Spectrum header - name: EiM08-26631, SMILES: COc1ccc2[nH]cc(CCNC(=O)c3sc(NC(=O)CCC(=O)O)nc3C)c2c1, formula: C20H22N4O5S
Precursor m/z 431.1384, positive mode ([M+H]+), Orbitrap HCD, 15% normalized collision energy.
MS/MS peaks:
(159.022 56), (174.091 646), (191.118 430), (241.028 476), (273.123 999), (431.138 83)
